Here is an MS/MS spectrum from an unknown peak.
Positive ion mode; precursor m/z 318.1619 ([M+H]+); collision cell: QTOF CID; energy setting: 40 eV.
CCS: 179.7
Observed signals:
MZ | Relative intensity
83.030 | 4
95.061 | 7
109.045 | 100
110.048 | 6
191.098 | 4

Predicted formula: C17H20FN3O2
In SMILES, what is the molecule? Cc1nc(C(=O)N(Cc2ccc(F)cc2)C2CCOCC2)c[nH]1
